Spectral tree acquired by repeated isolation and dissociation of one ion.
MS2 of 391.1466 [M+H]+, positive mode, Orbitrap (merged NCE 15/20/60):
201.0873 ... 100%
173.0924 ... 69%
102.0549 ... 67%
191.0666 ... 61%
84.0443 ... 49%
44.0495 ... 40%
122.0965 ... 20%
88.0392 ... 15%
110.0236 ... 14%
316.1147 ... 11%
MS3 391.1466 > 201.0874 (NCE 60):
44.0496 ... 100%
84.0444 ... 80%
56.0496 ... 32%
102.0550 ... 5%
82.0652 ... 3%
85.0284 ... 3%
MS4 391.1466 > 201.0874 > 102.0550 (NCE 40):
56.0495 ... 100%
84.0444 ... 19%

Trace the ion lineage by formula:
C14H23N4O9+ -(C6H10N2O5)-> C8H13N2O4+ -(C4H5NO2)-> C4H8NO2+
Proposed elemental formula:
C14H22N4O9
Compound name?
Epitalon
What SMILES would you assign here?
CC(N)C(=O)NC(CCC(=O)O)C(=O)NC(CC(=O)O)C(=O)NCC(=O)O
